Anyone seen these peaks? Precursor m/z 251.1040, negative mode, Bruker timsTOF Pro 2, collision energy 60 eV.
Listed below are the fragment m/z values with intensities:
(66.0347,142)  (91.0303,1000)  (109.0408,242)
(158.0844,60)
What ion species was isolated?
[M-H]-
Which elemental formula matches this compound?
C12H16N2O4
Enter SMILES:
[nH]1cccc1C(=O)NCC1(C(=O)O)CCOCC1
Molecule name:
4-{[(1H-pyrrol-2-yl)formamido]methyl}oxane-4-carboxylic acid
